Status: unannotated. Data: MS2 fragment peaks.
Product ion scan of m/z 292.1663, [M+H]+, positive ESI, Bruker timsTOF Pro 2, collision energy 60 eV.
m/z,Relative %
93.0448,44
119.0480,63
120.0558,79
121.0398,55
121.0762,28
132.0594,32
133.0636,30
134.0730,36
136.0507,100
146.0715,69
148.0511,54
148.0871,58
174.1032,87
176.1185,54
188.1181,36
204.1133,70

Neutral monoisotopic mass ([M+H]+): 292.1663 - 1.0073 = 291.1590 Da
Elemental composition C15H21N3O3 (+2.5 ppm, RDBE 7), picked from 15 formulas within 10 ppm.
Taking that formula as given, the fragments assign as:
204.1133 C11H14N3O+, loss of C4H8O2
176.1185 C10H14N3+, loss of C5H8O3
174.1032 C10H12N3+, loss of C5H10O3
148.0871 C8H10N3+, loss of C7H12O3
148.0511 C7H6N3O+, loss of C8H16O2
146.0715 C8H8N3+, loss of C7H14O3
136.0507 C6H6N3O+, loss of C9H16O2
121.0398 C6H5N2O+, loss of C9H17NO2
120.0558 C6H6N3+, loss of C9H16O3
Cleaved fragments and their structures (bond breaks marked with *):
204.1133 *C(=O)Nc1cnccc1N1CCCCC1
176.1185 *Nc1cnccc1N1CCCCC1
174.1032 *Nc1cnccc1N1CCCCC1
121.0398 *C(=O)Nc1cnccc1*
The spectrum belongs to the C15H21N3O3 compound O=C(Nc1cnccc1N1CCCCC1)C1COCCO1.
